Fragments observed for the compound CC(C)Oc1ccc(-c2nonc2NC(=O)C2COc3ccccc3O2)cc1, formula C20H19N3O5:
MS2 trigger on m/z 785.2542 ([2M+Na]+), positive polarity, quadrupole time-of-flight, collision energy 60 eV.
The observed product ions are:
**TALL, >30%** 200.069 227.043 404.122 [C20H19N3NaO5+]
**MEDIUM, 5-30%** 184.074
